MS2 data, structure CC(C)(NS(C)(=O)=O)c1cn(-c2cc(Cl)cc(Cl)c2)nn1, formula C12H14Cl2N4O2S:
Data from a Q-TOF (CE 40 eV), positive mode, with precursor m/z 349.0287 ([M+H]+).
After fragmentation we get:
mz,intensity,formula
226.0187,126,
210.9964,303,
197.9879,110,
191.0501,999,
190.0427,349,
184.9800,40,
172.9702,132,
171.9723,629,
164.0266,60,
163.0187,41,
156.0817,127,
144.9613,247,C6H3Cl2+
CCS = 258.0
